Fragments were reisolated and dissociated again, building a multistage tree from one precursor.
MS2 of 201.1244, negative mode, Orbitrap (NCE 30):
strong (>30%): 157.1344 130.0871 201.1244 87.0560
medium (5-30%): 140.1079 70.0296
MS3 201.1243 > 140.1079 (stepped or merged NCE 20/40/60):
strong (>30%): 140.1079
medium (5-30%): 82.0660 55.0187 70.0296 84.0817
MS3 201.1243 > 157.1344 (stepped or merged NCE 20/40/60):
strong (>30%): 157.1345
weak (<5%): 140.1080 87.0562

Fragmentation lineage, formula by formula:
C9H17N2O3- -(CH3NO2)-> C8H14NO-
C9H17N2O3- -(CO2)-> C8H17N2O-
Adduct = [M-H]-
Formula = C9H18N2O3
Class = Carboxylic acids and derivatives / Amino acids, peptides, and analogues
Smiles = CC(C)CC(NC(=O)C(C)N)C(=O)O
Name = l-alanyl-l-leucine
